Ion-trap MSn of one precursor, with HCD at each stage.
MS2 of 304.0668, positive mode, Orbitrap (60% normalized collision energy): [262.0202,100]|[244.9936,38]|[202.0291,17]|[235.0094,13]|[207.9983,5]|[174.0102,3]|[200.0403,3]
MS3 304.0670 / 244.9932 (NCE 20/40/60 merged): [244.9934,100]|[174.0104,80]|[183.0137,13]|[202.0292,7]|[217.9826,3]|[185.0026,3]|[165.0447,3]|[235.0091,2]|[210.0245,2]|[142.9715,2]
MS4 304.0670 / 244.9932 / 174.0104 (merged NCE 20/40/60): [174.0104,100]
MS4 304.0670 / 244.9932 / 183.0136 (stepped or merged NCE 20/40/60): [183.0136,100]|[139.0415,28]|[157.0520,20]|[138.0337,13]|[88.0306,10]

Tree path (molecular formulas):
C15H15ClN3S+, minus C3H9N gives C12H6ClN2S+
So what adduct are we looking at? [M+H]+. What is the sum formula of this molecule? C15H14ClN3S. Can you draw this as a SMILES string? CC(C)Nc1ncnc2cc(-c3ccc(Cl)cc3)sc12. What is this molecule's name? N-[6-(4-chlorophenyl)thieno[3,2-d]pyrimidin-4-yl]-N-isopropylamine.
